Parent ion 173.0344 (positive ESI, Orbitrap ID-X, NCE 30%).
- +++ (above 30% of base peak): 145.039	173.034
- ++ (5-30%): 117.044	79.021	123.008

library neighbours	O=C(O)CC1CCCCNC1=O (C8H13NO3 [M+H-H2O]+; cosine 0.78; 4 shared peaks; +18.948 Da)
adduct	[M+H-H2O]+
candidate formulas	C7H8F2N2S (+0.3 ppm), C9H6N2O3 (-0.8 ppm), C6H10ClF3O (+2.4 ppm), C5H10F3O2P (+3.4 ppm)
formula	C9H6N2O3
fragments	145.039 C8H5N2O+, 117.044 C7H5N2+
class	Organoheterocyclic compounds > Diazanaphthalenes
name	4-HYDROXY-1,6-NAPHTHYRIDINE-3-CARBOXYLIC ACID
smiles	O=C(O)c1c[nH]c2ccncc2c1=O
